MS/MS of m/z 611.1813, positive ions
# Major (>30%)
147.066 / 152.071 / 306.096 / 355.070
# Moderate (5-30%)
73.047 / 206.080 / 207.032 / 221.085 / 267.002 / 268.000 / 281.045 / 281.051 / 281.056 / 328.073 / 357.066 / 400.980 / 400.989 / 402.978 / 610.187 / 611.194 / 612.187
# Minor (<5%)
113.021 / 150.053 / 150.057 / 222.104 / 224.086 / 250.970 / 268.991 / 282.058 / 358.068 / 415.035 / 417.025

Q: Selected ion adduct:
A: [2M+H]+
Q: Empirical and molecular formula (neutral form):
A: C13H14F3NO4
Q: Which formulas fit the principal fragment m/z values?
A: 221.085 C12H12FNO2+; 152.071 C8H10NO2+; 113.021 C3H4F3O+
Q: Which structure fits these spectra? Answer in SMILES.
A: O=C(CCOCC(F)(F)F)Nc1ccc2c(c1)OCCO2
Q: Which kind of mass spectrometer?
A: Bruker timsTOF Pro 2
Q: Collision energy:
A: stepped 20/40/60 eV
Q: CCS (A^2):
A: 230.1
